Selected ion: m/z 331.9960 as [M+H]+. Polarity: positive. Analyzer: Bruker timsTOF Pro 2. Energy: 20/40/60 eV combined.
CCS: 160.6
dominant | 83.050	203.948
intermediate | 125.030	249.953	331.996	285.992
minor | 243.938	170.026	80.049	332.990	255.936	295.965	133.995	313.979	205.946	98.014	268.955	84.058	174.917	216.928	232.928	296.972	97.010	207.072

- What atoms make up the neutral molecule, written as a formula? C12H14BrNO3S
- Does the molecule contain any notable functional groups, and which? carboxylic acid, amide, thiophene, aryl bromide
- Enter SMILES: CC1CC1C(=O)NC(Cc1sccc1Br)C(=O)O
